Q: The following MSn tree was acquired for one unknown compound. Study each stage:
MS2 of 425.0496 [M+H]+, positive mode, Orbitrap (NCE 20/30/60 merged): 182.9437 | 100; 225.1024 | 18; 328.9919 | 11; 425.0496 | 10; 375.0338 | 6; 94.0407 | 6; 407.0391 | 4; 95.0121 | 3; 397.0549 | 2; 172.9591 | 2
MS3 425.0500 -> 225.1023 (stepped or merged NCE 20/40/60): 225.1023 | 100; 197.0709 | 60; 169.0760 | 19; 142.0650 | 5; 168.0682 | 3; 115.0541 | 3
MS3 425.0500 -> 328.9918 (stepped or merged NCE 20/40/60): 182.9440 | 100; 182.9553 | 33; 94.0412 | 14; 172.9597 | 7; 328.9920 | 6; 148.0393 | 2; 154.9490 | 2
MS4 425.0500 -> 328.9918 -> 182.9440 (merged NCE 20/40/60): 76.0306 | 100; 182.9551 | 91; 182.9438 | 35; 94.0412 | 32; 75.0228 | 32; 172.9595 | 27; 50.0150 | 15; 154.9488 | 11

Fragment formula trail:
C21H18BrN2O3+ -(C7H5BrO2)-> C14H13N2O+
C21H18BrN2O3+ -(C6H8O)-> C15H10BrN2O2+ -(C8H6N2O)-> C7H4BrO+
FORMULA: C21H17BrN2O3
SMILES: O=C(Nc1ccc2c(c1)N(C(=O)c1ccco1)CCC2)c1ccccc1Br
